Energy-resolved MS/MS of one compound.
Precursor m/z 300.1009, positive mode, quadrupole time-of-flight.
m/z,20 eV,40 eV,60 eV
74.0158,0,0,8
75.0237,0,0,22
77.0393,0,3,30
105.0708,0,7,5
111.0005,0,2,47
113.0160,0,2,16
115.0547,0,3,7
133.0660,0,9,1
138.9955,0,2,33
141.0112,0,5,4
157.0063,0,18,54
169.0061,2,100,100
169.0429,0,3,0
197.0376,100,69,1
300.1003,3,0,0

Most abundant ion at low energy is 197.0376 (C10H10ClO2+); at high energy it is 169.0061 (C8H6ClO2+).
1. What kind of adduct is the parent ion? [M+H]+
2. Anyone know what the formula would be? C14H18ClNO4
3. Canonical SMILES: CN(CCC(=O)O)Cc1cc(Cl)c2c(c1)OCCCO2
4. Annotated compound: 3-{[(9-chloro-3,4-dihydro-2H-1,5-benzodioxepin-7-yl)methyl](methyl)amino}propanoic acid
